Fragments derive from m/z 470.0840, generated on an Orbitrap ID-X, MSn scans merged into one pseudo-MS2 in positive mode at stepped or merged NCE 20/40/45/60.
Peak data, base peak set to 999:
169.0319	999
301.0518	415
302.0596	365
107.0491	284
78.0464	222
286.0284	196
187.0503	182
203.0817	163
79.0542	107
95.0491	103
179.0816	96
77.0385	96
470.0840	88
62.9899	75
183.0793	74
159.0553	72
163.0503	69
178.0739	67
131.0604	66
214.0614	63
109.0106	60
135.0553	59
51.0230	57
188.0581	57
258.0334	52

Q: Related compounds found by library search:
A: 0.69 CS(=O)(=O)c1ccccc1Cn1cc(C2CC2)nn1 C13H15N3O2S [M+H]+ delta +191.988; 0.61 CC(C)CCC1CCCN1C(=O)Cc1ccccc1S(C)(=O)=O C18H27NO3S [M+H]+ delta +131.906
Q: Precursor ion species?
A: [M+H]+
Q: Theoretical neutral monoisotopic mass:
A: 469.0766
Q: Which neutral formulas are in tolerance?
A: C22H19N3O5S2 (+0.2 ppm), C17H23Cl2F5NO2P (+0.8 ppm), C23H15N7OS2 (-2.6 ppm), C16H21F2N3O7S2 (-4.6 ppm); 190 CHNOPSFCl formulas within 5 ppm
Q: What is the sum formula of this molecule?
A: C22H19N3O5S2
Q: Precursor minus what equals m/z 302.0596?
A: C8H8O2S
Q: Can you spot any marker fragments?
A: 77.0385 = phenyl
Q: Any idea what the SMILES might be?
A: C(Oc1cc(-n2cnc3cc(OC)c(OC)cc32)sc1C#N)c1ccccc1S(C)(=O)=O
